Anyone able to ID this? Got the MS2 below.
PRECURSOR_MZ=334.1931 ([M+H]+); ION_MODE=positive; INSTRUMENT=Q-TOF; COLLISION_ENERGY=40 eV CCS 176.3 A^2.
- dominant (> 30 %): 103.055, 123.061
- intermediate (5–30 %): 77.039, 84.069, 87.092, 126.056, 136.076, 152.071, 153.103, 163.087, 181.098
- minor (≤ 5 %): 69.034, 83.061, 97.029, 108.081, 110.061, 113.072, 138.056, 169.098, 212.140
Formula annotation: C18H24FN3O2
Any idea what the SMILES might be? C(=O)(N1CCN(C(C)c2cccc(F)c2)CC1)C1(C(=O)NC)CC1
